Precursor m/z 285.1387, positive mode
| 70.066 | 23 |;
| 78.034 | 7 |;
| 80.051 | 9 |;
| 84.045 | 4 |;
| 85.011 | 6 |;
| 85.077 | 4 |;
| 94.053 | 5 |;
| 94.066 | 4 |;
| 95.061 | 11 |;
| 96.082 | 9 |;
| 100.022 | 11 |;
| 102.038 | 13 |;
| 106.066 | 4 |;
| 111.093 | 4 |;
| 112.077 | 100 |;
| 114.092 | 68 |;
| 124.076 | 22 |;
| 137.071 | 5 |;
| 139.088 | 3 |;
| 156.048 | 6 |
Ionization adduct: [M+H]+. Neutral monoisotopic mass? 284.1307. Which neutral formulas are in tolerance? C12H20N4O2S (+2.6 ppm), C19H21Cl (-6.2 ppm), C9H24N4O2S2 (-9.3 ppm); 24 CHNOPSFCl formulas within 10 ppm. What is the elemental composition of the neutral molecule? C12H20N4O2S. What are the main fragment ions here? 114.092 C6H12NO+, 112.077 C6H10NO+, 70.066 C4H8N+. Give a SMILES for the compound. CC(C)c1nsc(NC2CCCN(CCO)C2=O)n1. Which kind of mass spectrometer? Bruker timsTOF Pro 2. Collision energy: 60 eV. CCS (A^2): 165.0.
